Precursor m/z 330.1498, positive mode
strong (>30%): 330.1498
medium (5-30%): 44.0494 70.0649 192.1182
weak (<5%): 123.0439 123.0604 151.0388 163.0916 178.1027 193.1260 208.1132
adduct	[M+H]+
candidate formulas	C19H20FNO3 (-0.6 ppm), C14H24ClN5S (-4.8 ppm), C14H23N3O4S (+4.8 ppm); 24 CHNOPSFCl formulas within 5 ppm
formula	C19H20FNO3
fragments	192.1182 C12H15FN+; 151.0388 C8H7O3+; 70.0649 C4H8N+; 44.0494 C2H6N+
groups	secondary amine, benzene ring, piperidine, aryl fluoride
smiles	Fc1ccc(C2CCNCC2COc2ccc3c(c2)OCO3)cc1
name	paroxetine
instrument	Orbitrap ID-X
collision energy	NCE 20%
